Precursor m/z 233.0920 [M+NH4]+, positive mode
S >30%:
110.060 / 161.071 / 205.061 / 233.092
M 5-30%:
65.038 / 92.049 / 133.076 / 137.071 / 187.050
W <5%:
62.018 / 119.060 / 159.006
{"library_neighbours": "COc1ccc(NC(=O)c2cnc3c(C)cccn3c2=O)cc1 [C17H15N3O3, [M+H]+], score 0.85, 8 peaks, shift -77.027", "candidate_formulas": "C12H9NO3 (-0.3 ppm), C10H11F2NS (+0.7 ppm), C5H15ClN3O2P (-4.0 ppm), C7H12F3NOS (-4.6 ppm); 7 CHNOPSFCl formulas within 5 ppm", "formula": "C12H9NO3", "fragments": "65.038 C5H5+", "smiles": "O=C(O)c1ncccc1Oc1ccccc1", "instrument": "Orbitrap ID-X", "collision_energy": "merged NCE 20/30/60"}
